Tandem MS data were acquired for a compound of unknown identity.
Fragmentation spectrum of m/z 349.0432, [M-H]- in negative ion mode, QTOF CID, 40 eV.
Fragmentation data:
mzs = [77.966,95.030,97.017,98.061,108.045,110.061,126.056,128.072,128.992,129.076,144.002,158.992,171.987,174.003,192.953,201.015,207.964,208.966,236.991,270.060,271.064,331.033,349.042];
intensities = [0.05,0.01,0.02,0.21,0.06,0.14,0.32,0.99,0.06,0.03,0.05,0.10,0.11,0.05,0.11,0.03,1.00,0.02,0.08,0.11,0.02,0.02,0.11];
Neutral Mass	350.0503
Precursor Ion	C13H15ClFN2O4S-
Fragments	207.964 C6H4ClFNO2S-; 128.072 C6H10NO2-; 126.056 C6H8NO2-; 110.061 C6H8NO-; 98.061 C5H8NO-
Formula	C13H16ClFN2O4S
Rdbe	6
Groups	amide, sulfonamide, benzene ring, aryl fluoride, aryl chloride
Smiles	NC(=O)C1(CNS(=O)(=O)c2ccc(F)cc2Cl)CCOCC1
Name	4-[(2-chloro-4-fluorobenzenesulfonamido)methyl]oxane-4-carboxamide
